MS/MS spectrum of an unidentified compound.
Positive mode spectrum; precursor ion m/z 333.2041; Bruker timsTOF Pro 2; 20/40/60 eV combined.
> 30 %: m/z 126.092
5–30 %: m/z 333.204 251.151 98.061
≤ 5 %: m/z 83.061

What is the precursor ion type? [M+H]+. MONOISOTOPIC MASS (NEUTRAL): 332.1961. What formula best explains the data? C16H24N6O2. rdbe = 8. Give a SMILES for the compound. CCN1CCOC(CNC(=O)Cc2ccn[nH]2)C1c1nccn1C.
